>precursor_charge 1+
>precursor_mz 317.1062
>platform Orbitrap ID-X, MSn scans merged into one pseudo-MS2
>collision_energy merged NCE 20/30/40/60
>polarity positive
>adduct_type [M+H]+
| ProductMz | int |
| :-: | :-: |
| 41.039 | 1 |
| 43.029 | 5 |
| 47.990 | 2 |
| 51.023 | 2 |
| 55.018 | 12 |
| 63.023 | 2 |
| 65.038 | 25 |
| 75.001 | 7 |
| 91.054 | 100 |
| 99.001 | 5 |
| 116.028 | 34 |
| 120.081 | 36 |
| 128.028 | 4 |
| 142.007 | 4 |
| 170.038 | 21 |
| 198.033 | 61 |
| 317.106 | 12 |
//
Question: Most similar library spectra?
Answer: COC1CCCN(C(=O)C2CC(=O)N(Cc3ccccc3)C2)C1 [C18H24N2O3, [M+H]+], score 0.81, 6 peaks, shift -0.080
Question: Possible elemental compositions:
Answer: C15H16N4O2S (-1.5 ppm), C15H22ClO3P (-1.9 ppm), C16H22Cl2O2 (-2.4 ppm), C9H22Cl2N6S (-4.6 ppm); 26 CHNOPSFCl formulas within 5 ppm
Question: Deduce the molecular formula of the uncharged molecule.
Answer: C15H16N4O2S
Question: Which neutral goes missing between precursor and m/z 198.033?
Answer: C8H9N
Question: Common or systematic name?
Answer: 1-benzyl-N-(5-methyl-1,3,4-thiadiazol-2-yl)-5-oxo-3-pyrrolidinecarboxamide
Question: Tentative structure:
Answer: Cc1nnc(NC(=O)C2CC(=O)N(Cc3ccccc3)C2)s1
